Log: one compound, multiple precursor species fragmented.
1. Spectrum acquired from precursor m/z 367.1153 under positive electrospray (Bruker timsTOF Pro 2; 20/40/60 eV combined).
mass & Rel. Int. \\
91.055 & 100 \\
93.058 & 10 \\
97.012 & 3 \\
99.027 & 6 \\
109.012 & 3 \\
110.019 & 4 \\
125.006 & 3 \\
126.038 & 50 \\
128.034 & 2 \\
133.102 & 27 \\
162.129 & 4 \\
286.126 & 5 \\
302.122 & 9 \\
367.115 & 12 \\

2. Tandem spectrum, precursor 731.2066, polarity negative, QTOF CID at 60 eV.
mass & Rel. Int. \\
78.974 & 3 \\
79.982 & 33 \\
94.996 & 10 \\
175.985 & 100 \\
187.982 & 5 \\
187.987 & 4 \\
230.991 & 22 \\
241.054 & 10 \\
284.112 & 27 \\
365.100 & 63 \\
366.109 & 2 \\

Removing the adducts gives 366.1080 from 367.1153 as [M+H]+, 366.1069 from 731.2066 as [2M-H]-.
formula: C17H22N2O3S2
fragments: from the [2M-H]- precursor, 284.112 C17H18NOS-, 175.985 C5H6NO2S2-, 94.996 C5H3S-, 79.982 H2NO2S-
smiles: O=S(N)(=O)c1ccc(CCNC(=O)C(CCC)c2ccccc2)s1
name: 2-phenyl-N-[2-(5-sulfamoylthiophen-2-yl)ethyl]pentanamide
